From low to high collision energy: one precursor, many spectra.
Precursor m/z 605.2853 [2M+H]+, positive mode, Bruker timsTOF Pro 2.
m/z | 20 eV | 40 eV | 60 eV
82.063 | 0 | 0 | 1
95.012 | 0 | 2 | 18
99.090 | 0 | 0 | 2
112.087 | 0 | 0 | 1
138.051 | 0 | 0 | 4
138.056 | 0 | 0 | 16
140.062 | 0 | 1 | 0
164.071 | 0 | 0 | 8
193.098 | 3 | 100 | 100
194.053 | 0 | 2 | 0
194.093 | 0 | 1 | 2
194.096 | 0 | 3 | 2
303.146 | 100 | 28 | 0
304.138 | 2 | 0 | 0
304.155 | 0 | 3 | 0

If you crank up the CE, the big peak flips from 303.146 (C15H19N4O3+) to 193.098 (C10H13N2O2+).
Q: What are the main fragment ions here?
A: 303.146 C15H19N4O3+; 193.098 C10H13N2O2+; 138.056 C7H8NO2+; 95.012 C5H3O2+
Q: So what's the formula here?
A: C15H18N4O3
Q: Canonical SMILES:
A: O=C(c1ccoc1)N1CCN(Cc2nnc(C3CC3)o2)CC1
